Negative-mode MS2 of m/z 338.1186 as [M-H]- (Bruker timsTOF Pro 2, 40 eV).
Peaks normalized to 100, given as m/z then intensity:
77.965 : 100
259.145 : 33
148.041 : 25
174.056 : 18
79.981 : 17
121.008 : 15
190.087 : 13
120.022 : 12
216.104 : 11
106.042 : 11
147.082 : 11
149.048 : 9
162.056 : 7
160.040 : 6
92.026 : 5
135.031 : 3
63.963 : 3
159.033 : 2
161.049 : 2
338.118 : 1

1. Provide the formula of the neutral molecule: C15H21N3O4S
2. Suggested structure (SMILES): NS(=O)(=O)N1CCN(C(=O)c2ccc(OCC3CC3)cc2)CC1
